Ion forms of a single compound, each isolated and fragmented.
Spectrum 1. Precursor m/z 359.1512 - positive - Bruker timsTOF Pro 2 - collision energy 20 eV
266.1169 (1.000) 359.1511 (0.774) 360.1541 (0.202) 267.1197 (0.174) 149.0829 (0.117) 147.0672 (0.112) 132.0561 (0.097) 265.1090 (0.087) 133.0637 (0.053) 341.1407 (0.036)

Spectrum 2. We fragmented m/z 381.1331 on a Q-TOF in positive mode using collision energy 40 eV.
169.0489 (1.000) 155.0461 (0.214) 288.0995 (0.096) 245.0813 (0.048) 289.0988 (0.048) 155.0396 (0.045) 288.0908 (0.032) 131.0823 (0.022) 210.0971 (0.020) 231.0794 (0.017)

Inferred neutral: 358.1439 from 359.1512 as [M+H]+, 358.1439 from 381.1331 as [M+Na]+
{"formula": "C21H18N4O2", "fragments": "from the [M+H]+ precursor, 265.1090 C15H13N4O+; 149.0829 C7H9N4+; 147.0672 C7H7N4+; 133.0637 C9H9O+; 132.0561 C7H6N3+", "smiles": "O=C(NCc1nnc2ccccn12)C(Oc1ccccc1)c1ccccc1", "name": "2-phenoxy-2-phenyl-N-({[1,2,4]triazolo[4,3-a]pyridin-3-yl}methyl)acetamide"}
